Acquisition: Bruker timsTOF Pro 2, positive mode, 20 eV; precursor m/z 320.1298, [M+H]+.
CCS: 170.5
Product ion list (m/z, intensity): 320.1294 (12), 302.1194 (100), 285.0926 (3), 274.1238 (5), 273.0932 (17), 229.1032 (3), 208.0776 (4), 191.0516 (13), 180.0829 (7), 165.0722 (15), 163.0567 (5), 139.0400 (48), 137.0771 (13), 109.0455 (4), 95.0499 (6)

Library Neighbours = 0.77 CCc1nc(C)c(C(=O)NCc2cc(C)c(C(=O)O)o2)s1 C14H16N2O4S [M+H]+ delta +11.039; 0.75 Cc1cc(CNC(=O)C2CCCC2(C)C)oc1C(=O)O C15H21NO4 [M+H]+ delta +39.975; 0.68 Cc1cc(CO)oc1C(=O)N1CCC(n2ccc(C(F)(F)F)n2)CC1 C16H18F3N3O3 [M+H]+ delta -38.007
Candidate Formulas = C17H18FNO4 (+1.7 ppm), C10H15F6N5 (-2.0 ppm), C9H23ClFN5O2S (-6.2 ppm), C12H21N3O5S (+7.3 ppm), C10H23FNO7P (+9.1 ppm); 45 CHNOPSFCl formulas within 10 ppm
Formula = C17H18FNO4
Smiles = Cc1cc(CNC(=O)C(C)Cc2cccc(F)c2)oc1C(=O)O
